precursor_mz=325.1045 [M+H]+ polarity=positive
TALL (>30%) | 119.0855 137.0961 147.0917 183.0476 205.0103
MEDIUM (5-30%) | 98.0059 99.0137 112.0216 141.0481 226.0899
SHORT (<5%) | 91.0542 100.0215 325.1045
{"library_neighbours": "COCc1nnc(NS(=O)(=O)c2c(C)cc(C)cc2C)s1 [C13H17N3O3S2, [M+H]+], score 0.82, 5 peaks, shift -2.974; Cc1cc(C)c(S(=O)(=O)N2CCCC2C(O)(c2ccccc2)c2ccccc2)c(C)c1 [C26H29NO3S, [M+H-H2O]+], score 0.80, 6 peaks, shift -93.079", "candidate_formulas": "C15H12N6O3 (+0.4 ppm), C15H20N2O2S2 (+1.9 ppm), C14H22ClFO3S (+3.1 ppm); 38 CHNOPSFCl formulas within 5 ppm", "formula": "C15H20N2O2S2", "fragments": "226.0899 C11H16NO2S+, 205.0103 C6H9N2O2S2+, 183.0476 C9H11O2S+, 141.0481 C6H9N2S+, 119.0855 C9H11+, 112.0216 C5H6NS+, 99.0137 C4H5NS+, 98.0059 C4H4NS+", "smiles": "Cc1cc(C)c(S(=O)(=O)N(C)CCc2nccs2)c(C)c1", "instrument": "Orbitrap ID-X", "collision_energy": "30% (normalized)"}
